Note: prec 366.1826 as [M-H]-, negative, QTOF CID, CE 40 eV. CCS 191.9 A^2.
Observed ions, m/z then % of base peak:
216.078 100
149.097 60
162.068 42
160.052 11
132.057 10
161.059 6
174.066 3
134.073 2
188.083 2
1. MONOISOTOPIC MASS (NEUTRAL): 367.1896
2. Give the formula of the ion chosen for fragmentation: C21H24N3O3-
3. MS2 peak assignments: 216.078 C11H10N3O2-; 162.068 C8H8N3O-; 160.052 C8H6N3O-; 149.097 C10H13O-; 132.057 C7H6N3-
4. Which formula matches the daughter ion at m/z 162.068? C8H8N3O-
5. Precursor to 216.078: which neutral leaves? C10H14O
6. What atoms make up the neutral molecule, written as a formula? C21H25N3O3
7. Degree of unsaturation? 11
8. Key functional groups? amide, lactam, benzene ring, pyridine
9. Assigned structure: c1(C(C)C)ccc(C)cc1OC(C)C(=O)N1CC(=O)Nc2c(C)ccnc21
